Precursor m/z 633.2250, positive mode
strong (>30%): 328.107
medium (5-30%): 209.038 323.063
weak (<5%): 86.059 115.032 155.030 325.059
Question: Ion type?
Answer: [2M+Na]+
Question: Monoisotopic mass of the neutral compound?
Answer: 305.1176
Question: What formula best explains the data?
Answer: C15H16FN3O3
Question: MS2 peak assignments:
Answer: 328.107 C15H16FN3NaO3+
Question: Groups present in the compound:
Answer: amide, benzene ring, morpholine, aryl fluoride
Question: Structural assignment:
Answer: Cc1nc(C2COCCN2C(=O)Cc2ccccc2F)no1
Question: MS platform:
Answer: Bruker timsTOF Pro 2
Question: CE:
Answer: 20/40/60 eV combined
Question: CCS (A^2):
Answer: 235.1
